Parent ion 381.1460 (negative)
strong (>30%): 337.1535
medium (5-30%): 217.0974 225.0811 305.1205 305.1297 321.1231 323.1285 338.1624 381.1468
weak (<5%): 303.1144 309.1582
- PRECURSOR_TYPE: [M-H]-
- Anyone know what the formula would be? C21H22N2O5
- Elemental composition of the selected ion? C21H21N2O5-
- What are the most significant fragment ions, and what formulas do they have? 337.1535 C20H21N2O3-, 321.1231 C19H17N2O3-, 309.1582 C19H21N2O2-, 305.1297 C19H17N2O2-, 217.0974 C12H13N2O2-
- Total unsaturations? 12
- Predicted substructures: carboxylic acid, amide, methoxy, benzene ring, pyrrolidine
- Molecular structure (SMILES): COc1ccc(C(=O)N2CCCC2)cc1NC(=O)c1cccc(CC(=O)O)c1
- Instrument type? Bruker timsTOF Pro 2
- Which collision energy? stepped 20/40/60 eV
- Collision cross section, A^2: 208.2
